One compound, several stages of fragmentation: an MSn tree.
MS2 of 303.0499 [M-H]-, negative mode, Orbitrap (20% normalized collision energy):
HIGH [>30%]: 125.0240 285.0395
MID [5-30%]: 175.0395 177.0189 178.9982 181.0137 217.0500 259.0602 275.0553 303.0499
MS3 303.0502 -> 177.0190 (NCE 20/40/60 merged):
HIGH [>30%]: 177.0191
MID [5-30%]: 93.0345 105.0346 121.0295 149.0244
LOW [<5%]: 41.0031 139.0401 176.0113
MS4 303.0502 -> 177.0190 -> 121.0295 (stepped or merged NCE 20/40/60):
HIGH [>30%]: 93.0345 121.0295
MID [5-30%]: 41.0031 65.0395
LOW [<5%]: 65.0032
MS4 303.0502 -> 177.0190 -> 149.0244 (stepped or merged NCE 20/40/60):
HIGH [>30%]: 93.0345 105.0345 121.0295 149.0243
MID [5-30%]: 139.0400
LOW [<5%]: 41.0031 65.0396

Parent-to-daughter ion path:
C15H11O7- -(C6H6O3)-> C9H5O4- -(C2O2)-> C7H5O2-
C15H11O7- -(C6H6O3)-> C9H5O4- -(CO)-> C8H5O3-
{"formula": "C15H12O7", "np_class": "Shikimates and Phenylpropanoids / Flavonoids", "smiles": "O=C1c2c(O)cc(O)cc2OC(c2ccc(O)c(O)c2)C1O", "name": "Taxifolin"}
